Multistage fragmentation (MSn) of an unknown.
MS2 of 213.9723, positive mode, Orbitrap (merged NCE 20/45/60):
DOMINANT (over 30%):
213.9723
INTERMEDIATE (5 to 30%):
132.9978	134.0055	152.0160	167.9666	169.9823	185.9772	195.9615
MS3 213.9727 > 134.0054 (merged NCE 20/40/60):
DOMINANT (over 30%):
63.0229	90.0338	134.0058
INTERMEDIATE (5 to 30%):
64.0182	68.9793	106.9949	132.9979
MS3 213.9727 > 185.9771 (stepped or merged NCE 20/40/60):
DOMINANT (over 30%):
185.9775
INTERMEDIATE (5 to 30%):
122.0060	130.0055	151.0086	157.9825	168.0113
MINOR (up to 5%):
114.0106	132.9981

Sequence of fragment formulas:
C8H5ClNO2S+ -(CHClO2)-> C7H4NS+
C8H5ClNO2S+ -(CO)-> C7H5ClNOS+
1. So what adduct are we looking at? [M+H]+
2. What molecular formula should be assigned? C8H4ClNO2S
3. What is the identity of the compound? 5-chlorothieno[2,3-b]pyridine-3-carboxylic acid
4. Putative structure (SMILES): O=C(O)c1csc2ncc(Cl)cc12
